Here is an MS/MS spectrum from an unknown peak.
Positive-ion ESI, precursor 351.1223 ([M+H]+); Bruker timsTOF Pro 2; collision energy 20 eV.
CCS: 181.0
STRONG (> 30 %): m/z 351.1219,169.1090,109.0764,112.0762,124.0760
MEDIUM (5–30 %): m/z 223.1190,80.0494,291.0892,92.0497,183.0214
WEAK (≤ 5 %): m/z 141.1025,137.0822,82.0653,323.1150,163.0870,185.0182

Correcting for [M+H]+, the parent compound comes out at 351.1223 - 1.0073 = 350.1150 Da.
Elemental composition C16H19ClN4O3 (+1.3 ppm, RDBE 9), picked from 99 formulas within 10 ppm.
Going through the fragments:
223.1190 C10H15N4O2+, loss of C6H5ClO
169.1090 C7H13N4O+, loss of C9H7ClO2
124.0760 C7H10NO+, loss of C9H10ClN3O2
112.0762 C6H10NO+, loss of C10H10ClN3O2
80.0494 C5H6N+, loss of C11H14ClN3O3
Structural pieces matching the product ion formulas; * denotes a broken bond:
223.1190 *CCC(=O)N1CC(OC)C(c2c[nH]nn2)C1
169.1090 *N1CC(OC)C(c2c[nH]nn2)C1
Identification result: 3-(2-chlorophenoxy)-1-[(3S,4S)-3-methoxy-4-(1H-1,2,3-triazol-4-yl)pyrrolidin-1-yl]propan-1-one (C16H19ClN4O3) with SMILES n1nc(C2CN(C(=O)CCOc3ccccc3Cl)CC2OC)c[nH]1.
